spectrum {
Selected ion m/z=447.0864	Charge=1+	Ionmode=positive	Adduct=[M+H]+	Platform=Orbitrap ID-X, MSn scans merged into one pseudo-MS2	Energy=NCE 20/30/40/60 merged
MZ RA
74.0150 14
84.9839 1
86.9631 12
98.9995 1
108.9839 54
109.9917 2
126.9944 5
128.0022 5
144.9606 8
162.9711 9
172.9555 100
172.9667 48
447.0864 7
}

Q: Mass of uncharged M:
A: 446.0800
Q: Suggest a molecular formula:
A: C22H20Cl2N2O4
Q: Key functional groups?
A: amide; imide; methoxy; benzene ring; aryl chloride
Q: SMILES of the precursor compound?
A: COc1ccc(N2C(=O)C3CCCCC3C2=O)cc1NC(=O)c1ccc(Cl)cc1Cl
